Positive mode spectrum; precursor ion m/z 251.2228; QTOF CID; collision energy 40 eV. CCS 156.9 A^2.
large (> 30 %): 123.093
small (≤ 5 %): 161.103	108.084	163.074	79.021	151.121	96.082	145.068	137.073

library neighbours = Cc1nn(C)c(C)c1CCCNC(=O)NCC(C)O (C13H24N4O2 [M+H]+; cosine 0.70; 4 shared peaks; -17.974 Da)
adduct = [M+H]+
formula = C14H26N4
fragments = 151.121 C9H15N2+, 123.093 C7H11N2+, 96.082 C6H10N+
rdbe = 4
name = [(1-ethylpyrrolidin-3-yl)methyl][(1,3,5-trimethyl-1H-pyrazol-4-yl)methyl]amine
smiles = CCN1CCC(CNCc2c(C)nn(C)c2C)C1
